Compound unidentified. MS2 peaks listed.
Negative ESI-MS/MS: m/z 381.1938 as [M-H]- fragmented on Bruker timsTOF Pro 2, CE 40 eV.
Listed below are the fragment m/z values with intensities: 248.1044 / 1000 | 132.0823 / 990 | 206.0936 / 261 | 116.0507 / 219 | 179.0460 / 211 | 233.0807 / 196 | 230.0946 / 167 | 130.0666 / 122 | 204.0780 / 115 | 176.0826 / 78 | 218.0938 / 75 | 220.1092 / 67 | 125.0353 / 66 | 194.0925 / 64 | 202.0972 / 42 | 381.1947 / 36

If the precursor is [M-H]-, then M = 381.1938 + 1.0073 = 382.2011 Da.
Formula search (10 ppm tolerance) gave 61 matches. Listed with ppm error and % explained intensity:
C14H26N10OS -0.3 ppm, 100%
C18H27FN4O4 -1.5 ppm, 100%
C21H26N4O3 +1.5 ppm, 100%
C16H27ClN8O +3.8 ppm, 100%
Equal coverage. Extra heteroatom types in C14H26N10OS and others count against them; C21H26N4O3 stands (+1.5 ppm, RDBE 11).
Fragment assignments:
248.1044 C12H14N3O3-, loss of C9H11N
230.0946 C12H12N3O2-, loss of C9H13NO
218.0938 C11H12N3O2-, loss of C10H13NO
206.0936 C10H12N3O2-, loss of C11H13NO
204.0780 C10H10N3O2-, loss of C11H15NO
176.0826 C9H10N3O-, loss of C12H15NO2
132.0823 C9H10N-, loss of C12H15N3O3
130.0666 C9H8N-, loss of C12H17N3O3
116.0507 C8H6N-, loss of C13H19N3O3
ID: Cc1nc(N2CCOCC2)[nH]c(=O)c1CCC(=O)N1c2ccccc2CC1C  FORMULA: C21H26N4O3
Exact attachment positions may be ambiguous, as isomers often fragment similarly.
